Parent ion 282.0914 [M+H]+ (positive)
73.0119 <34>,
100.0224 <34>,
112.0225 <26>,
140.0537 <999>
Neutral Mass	281.0834
Candidate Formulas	C12H15N3O3S (+2.5 ppm), C9H13F6NO2 (-3.3 ppm), C7H16ClN7OS (+5.6 ppm); 32 CHNOPSFCl formulas within 10 ppm
Formula	C12H15N3O3S
Fragments	140.0537 C7H10NS+; 100.0224 C4H6NS+
Smiles	COc1cc(C(=O)NC(C)(C)c2nc(C)cs2)on1
Instrument	Bruker timsTOF Pro 2
Collision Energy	40 eV
Ccs	164.5
